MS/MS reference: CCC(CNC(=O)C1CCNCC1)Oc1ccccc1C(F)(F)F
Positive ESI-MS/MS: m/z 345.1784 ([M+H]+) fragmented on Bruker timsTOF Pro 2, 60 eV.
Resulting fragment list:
- strong [> 30 %]: 112.0762 [C6H10NO+], 94.0652 [C6H8N+], 84.0812 [C5H10N+]
- medium [5–30 %]: 143.0309 [C7H5F2O+], 127.0364, 93.0577 [C6H7N+], 84.0442 [C4H6NO+], 82.0652 [C5H8N+], 77.0390 [C6H5+]
- weak [≤ 5 %]: 194.0987, 174.0914 [C11H12NO+], 165.1395, 145.0260 [C7H4F3+], 132.0448, 95.0284, 80.0505
